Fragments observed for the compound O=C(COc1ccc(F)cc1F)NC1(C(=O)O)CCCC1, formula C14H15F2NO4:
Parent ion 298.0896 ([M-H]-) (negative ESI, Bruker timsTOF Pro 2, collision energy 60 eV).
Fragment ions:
BEGIN PEAKS
89.003 / 540 <C6HO->
109.009 / 336
128.072 / 39 <C6H10NO2->
129.016 / 1000 <C6H3F2O->
END PEAKS
CCS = 166.5
